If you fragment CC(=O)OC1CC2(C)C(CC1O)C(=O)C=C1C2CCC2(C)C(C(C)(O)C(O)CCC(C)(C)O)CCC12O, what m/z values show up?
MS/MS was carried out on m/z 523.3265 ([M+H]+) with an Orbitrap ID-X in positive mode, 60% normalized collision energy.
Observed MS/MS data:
{"peakList": [[69.0695, 100], [81.0695, 89], [93.0694, 34], [97.0643, 37], [107.0851, 58], [123.0800, 58], [165.1272, 42], [173.0957, 64]]}
